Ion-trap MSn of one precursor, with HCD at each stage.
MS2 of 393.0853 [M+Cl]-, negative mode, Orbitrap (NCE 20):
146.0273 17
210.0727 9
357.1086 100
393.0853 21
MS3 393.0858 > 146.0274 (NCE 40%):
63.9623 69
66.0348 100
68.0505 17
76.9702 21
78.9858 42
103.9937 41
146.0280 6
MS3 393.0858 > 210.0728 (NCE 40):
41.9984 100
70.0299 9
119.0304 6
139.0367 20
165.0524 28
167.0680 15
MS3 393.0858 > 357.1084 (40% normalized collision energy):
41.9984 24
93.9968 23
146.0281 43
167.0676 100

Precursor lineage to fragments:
C16H20ClF2N2O3S- -(C11H12ClF2NO)-> C5H8NO2S-
C16H20ClF2N2O3S- -(ClH)-> C16H19F2N2O3S-
Molecular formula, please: C16H20F2N2O3S. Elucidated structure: CC1(c2ccc(F)c(F)c2)CC1C(=O)NC1CC(NS(C)(=O)=O)C1.
